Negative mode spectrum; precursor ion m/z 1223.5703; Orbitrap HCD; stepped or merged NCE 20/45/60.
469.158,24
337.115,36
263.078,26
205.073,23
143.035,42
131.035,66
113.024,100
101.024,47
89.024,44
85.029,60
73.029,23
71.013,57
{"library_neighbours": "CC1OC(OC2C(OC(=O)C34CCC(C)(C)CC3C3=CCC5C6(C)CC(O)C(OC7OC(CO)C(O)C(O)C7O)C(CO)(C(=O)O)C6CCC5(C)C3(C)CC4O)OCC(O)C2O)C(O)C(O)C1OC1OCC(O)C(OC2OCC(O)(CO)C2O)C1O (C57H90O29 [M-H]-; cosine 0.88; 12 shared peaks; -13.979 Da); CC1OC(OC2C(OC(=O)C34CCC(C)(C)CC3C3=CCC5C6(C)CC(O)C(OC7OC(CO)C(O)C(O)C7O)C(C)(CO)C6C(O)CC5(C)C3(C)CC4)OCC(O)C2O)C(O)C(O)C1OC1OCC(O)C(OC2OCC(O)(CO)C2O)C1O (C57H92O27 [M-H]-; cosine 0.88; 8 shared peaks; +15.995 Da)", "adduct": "[M-H]-", "formula": "C57H92O28", "diagnostic_ions": "113.024 = hexuronic-acid or hexose ring fragment", "class": "Lipids and lipid-like molecules > Prenol lipids > Terpene glycosides", "np_class": "Terpenoids; Triterpenoids", "name": "Platycodin D", "smiles": "CC1OC(OC2C(OC(=O)C34CCC(C)(C)CC3C3=CCC5C6(C)CC(O)C(OC7OC(CO)C(O)C(O)C7O)C(CO)(CO)C6CCC5(C)C3(C)CC4O)OCC(O)C2O)C(O)C(O)C1OC1OCC(O)C(OC2OCC(O)(CO)C2O)C1O", "reported_from": "Platycodon grandiflorus"}
